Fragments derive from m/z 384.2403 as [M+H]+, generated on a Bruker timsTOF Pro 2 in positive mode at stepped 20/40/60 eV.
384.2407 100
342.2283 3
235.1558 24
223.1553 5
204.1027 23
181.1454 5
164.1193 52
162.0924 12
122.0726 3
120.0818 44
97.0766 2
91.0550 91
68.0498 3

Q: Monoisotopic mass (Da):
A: 383.2321
Q: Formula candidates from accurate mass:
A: C12H31FN9O2P (+2.1 ppm), C21H29N5O2 (+2.3 ppm), C17H37NO6S (-3.0 ppm), C16H27F2N9 (-7.1 ppm), C13H30FN7O5 (+9.9 ppm); 35 CHNOPSFCl formulas within 10 ppm
Q: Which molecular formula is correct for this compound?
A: C21H29N5O2
Q: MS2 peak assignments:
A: 235.1558 C12H19N4O+; 204.1027 C12H14NO2+; 164.1193 C9H14N3+; 120.0818 C8H10N+; 91.0550 C7H7+
Q: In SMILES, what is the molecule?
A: CC(=O)N(CCC(=O)NC1CCCn2nc(C(C)C)nc21)Cc1ccccc1
